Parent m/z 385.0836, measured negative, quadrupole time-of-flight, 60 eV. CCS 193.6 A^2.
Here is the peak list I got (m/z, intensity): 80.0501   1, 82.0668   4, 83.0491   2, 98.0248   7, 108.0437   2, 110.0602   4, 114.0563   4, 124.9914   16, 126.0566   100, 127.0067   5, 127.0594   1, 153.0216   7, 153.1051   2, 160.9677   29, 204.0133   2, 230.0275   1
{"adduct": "[M-H]-", "formula": "C16H20Cl2N4O3", "smiles": "O=C(O)C1CCCN1CC(=O)N1CCN(c2ncc(Cl)cc2Cl)CC1"}
